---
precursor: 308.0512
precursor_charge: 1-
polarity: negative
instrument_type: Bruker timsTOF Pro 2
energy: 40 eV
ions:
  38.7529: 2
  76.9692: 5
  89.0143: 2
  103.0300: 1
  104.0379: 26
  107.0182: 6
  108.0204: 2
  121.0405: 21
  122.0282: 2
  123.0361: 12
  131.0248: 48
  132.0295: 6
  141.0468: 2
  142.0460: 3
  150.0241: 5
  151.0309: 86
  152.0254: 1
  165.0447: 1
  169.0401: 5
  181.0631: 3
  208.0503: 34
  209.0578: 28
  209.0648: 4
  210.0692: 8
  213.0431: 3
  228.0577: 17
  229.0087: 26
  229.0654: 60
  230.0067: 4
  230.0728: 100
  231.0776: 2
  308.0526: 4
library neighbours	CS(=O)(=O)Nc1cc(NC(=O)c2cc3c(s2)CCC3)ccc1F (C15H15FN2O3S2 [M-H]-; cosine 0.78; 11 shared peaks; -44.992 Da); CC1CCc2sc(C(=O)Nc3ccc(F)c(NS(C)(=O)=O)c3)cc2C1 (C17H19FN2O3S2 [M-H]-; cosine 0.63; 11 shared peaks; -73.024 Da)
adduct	[M-H]-
neutral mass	309.0583
formula	C13H12FN3O3S
rdbe	9
smiles	CS(=O)(=O)Nc1cc(NC(=O)c2ccccn2)ccc1F
